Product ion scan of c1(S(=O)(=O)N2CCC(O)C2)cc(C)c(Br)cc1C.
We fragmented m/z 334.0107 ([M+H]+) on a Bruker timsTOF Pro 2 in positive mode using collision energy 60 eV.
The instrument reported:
M/Z | 104.0623 | 103.0547 | 78.0467 | 77.0389 | 182.9807 | 70.0645 | 86.0603 | 68.0496
RelativeIntensity | 1.00 | 0.91 | 0.71 | 0.46 | 0.09 | 0.03 | 0.03 | 0.03
label | C8H8+ | C8H7+ | - | C6H5+ | C8H8Br+ | C4H8N+ | C4H8NO+ | C4H6N+
CCS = 163.0
